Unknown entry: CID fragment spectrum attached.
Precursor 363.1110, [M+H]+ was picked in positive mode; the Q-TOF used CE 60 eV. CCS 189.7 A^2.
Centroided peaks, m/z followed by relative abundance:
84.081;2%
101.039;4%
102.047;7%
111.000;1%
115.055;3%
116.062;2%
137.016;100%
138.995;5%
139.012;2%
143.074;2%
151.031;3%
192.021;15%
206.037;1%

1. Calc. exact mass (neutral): 362.1033
2. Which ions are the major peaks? 192.021 C10H7ClNO+
3. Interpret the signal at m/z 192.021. C10H7ClNO+
4. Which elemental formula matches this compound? C18H19ClN2O4
5. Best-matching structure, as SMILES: CC1(C(=O)O)CCN(C(=O)CCc2ncc(-c3ccc(Cl)cc3)o2)C1
